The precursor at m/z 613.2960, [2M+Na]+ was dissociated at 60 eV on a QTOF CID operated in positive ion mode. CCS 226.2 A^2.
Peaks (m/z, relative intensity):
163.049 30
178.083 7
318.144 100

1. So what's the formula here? C14H21N3O4
2. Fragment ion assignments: 178.083 C8H13NNaO2+
3. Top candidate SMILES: COCC1(C(=O)O)CCCN(C(=O)C(C)n2cccn2)C1
